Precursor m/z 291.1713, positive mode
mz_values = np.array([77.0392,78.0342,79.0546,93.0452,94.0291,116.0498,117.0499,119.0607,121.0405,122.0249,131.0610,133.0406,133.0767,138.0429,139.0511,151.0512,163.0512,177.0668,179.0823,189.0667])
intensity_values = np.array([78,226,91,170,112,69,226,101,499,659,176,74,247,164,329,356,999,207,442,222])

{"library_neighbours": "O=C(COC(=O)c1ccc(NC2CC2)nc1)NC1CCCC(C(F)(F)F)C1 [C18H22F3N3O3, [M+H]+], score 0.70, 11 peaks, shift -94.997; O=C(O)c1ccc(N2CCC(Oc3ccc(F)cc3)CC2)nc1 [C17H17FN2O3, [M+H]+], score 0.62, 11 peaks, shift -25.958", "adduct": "[M+H]+", "formula": "C16H22N2O3", "smiles": "CC1CN(c2ccc(C(=O)OC3CCC3)cn2)CC(C)O1", "instrument": "Bruker timsTOF Pro 2", "collision_energy": "60 eV", "ccs": "176.8"}
